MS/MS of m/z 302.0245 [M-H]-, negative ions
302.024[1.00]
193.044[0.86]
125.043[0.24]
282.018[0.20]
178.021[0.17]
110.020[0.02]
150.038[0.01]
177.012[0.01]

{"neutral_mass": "303.0312", "candidate_formulas": "C11H11F2N3OS2 (+2.0 ppm), C9H13F3NO3PS (+3.9 ppm), C10H16ClF2NOS2 (-4.0 ppm), C8H9F4N3O3S (+5.6 ppm), C12H12Cl2FN3O (-7.8 ppm); 60 CHNOPSFCl formulas within 10 ppm", "formula": "C11H11F2N3OS2", "fragments": "282.018 C11H9FN3OS2-, 125.043 C7H9S-", "rdbe": "7", "smiles": "CCc1sc(C(=O)Nc2nnc(C(F)F)s2)cc1C", "instrument": "Bruker timsTOF Pro 2", "collision_energy": "20/40/60 eV combined", "ccs": "167.2"}
